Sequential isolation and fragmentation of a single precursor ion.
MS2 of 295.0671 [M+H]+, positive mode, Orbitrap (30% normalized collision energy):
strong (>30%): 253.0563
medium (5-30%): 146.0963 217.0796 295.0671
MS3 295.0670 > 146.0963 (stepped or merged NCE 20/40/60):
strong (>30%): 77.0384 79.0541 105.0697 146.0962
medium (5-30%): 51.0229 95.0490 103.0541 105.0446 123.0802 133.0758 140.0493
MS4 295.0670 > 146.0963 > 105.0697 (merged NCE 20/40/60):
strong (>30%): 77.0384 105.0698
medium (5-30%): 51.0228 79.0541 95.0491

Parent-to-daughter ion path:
C14H16ClN2OS+ -(C4H4ClNOS)-> C10H12N+ -(C2H3N)-> C8H9+
formula: C14H15ClN2OS
smiles: CC(=O)N(c1ccc(C)c(C)c1)c1nc(CCl)cs1
